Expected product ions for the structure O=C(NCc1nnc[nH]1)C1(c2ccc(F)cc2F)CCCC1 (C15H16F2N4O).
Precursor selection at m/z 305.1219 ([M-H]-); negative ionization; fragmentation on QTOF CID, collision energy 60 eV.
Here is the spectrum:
m/z (Th)|rel. int.|Annotation
95.0311|0.04|
134.0401|0.03|
148.0586|0.05|
149.0280|0.56|
150.0358|0.68|C8H5FNO-
162.0341|0.05|
162.0378|0.03|C9H5FNO-
174.0746|0.05|
175.0447|0.30|
176.0437|0.03|C11H6F2-
176.0865|0.05|C11H11FN-
177.0723|0.18|C11H10FO-
184.0562|0.05|C12H7FN-
186.0701|0.05|
204.0830|1.00|C12H11FNO-
